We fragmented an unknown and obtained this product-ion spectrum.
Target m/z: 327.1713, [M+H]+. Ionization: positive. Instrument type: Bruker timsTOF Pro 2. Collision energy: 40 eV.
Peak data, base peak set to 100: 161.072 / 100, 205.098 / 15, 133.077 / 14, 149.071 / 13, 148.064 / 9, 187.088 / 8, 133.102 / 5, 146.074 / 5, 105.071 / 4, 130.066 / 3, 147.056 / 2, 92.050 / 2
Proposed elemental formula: C19H22N2O3. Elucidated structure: Cc1ccc(OCC(O)Cn2c(=O)n(C)c3ccccc32)c(C)c1.
